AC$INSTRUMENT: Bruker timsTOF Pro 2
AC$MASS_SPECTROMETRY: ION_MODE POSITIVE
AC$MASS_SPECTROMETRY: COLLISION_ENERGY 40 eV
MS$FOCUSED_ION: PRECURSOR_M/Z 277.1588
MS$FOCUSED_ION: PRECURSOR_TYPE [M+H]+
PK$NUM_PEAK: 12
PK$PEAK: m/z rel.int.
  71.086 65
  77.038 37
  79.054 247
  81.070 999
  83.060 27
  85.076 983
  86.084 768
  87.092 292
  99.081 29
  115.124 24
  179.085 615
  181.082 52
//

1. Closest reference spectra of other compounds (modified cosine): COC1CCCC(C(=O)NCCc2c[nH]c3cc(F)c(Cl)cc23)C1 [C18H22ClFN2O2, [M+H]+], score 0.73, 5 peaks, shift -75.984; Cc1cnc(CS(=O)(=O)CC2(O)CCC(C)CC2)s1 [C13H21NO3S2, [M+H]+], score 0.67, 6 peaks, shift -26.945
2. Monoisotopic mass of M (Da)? 276.1508
3. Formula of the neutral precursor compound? C12H24N2O3S
4. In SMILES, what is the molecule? CCS(=O)(=O)N1CCN(C(=O)CCC(C)C)CC1
